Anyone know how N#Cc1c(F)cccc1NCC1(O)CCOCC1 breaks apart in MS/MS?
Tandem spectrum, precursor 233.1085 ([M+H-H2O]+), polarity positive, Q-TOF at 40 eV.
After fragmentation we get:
m/z,I(rel)
200.075,0.55
199.067,0.91
198.072,0.43
187.068,0.45
186.072,0.24
175.067,0.20
173.063,0.21
172.057,0.38
155.037,0.33
150.057,0.22
149.053,0.23
148.056,1.00
147.036,0.97
146.041,0.25
133.045,0.22
127.030,0.24
CCS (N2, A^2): 150.2
